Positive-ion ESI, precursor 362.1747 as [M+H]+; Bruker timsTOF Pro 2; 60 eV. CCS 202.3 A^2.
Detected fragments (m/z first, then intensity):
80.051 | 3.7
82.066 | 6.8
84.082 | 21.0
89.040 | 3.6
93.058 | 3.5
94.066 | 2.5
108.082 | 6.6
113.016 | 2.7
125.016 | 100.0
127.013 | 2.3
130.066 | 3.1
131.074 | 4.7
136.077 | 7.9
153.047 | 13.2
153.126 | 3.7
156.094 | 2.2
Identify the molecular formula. C18H24ClN5O. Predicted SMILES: Cc1c(C(=O)NC(C)(C)c2cccc(Cl)c2)nnn1C1CCNCC1.
